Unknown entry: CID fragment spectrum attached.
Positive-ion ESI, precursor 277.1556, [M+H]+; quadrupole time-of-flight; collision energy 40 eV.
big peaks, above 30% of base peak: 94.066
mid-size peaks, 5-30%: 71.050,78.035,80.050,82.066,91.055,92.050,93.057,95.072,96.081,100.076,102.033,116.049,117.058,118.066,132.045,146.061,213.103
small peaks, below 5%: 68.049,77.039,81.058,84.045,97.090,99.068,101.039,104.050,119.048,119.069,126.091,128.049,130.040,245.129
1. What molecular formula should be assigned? C15H20N2O3
2. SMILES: C(CN1CC(OC)C(OC)C1)Oc1cccc(C#N)c1
3. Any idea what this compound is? 3-[2-(3,4-dimethoxypyrrolidin-1-yl)ethoxy]benzonitrile
